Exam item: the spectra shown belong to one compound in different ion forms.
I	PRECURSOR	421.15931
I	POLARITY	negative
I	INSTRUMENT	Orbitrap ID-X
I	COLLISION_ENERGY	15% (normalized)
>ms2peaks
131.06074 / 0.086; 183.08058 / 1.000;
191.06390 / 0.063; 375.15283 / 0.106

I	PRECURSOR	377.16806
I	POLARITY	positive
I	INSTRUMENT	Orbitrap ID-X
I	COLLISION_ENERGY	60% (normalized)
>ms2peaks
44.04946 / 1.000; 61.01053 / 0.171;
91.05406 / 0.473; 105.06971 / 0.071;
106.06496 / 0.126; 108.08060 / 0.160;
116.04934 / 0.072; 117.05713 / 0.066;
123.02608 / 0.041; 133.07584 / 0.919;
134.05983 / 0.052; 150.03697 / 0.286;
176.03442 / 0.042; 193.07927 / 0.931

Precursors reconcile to 376.1611 from 421.15931 as [M+HCOO]-, 376.1608 from 377.16806 as [M+H]+.
Assigned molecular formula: C23H24N2OS
Major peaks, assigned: from the [M+HCOO]- precursor, 375.15283 C23H23N2OS-; 191.06390 C10H11N2S-
Assigned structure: c1cccc(Cc2ccccc2)c1OCCN=C(S)Nc1ccccc1C
